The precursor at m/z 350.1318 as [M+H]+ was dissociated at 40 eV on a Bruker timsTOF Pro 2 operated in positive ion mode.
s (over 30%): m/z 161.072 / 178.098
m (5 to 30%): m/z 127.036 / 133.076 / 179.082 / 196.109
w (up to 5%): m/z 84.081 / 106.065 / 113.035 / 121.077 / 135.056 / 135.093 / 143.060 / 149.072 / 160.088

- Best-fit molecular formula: C17H17F2N3O3
- Assigned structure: O=C(O)c1cn[nH]c1C1CCCCN1C(=O)Cc1ccc(F)cc1F
